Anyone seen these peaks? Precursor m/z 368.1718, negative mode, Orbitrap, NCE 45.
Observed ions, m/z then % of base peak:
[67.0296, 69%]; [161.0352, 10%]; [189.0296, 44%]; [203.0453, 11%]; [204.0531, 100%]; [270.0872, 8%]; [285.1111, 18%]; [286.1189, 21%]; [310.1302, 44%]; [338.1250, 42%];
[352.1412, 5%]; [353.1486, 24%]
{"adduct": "[M-H]-", "precursor_ion": "C19H22N5O3-", "fragments": "353.1486 C18H19N5O3-; 338.1250 C17H16N5O3-; 310.1302 C16H16N5O2-; 189.0296 C9H5N2O3-; 67.0296 C3H3N2-", "formula": "C19H23N5O3", "rdbe": "11", "groups": "methoxy; tertiary amine; benzene ring; piperidine; imidazole; pyrimidine", "smiles": "COc1cc2nc(CN3CCCC(n4ccnc4)C3)[nH]c(=O)c2cc1OC"}
